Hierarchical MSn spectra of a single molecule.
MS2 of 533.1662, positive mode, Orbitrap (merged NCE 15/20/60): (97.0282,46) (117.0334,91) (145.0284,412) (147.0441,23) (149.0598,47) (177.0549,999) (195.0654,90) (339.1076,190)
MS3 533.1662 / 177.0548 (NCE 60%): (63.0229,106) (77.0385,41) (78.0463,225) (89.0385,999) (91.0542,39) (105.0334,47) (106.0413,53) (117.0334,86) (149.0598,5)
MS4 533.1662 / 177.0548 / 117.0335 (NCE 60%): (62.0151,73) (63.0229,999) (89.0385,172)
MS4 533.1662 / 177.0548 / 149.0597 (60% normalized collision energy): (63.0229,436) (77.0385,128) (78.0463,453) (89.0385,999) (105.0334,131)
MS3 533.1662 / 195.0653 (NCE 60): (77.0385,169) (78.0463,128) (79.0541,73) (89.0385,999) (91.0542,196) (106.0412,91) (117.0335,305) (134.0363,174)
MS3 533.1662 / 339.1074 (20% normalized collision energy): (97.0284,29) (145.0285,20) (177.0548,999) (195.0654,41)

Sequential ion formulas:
C26H29O12+, minus C16H20O9 gives C10H9O3+, minus C2H4O2 gives C8H5O+
C26H29O12+, minus C16H20O9 gives C10H9O3+, minus CO gives C9H9O2+
C26H29O12+, minus C16H18O8 gives C10H11O4+
C26H29O12+, minus C10H10O4 gives C16H19O8+
adduct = [M+H-H2O]+
formula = C26H30O13
class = Cinnamic acids and derivatives / Hydroxycinnamic acids and derivatives
smiles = O1C(CO)C(O)C(OC(=O)C=Cc2ccc(O)c(OC)c2)C(O)C1OC1OC=C2C(=O)OCCC2(O)C1C=C
